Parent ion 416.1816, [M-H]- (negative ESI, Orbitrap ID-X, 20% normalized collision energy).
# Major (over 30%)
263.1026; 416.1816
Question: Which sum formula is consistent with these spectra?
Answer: C21H27N3O6
Question: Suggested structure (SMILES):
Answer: COc1ccc(NC(=O)Cn2cc(OC)c(=O)cc2CN2CCOCC2)cc1OC
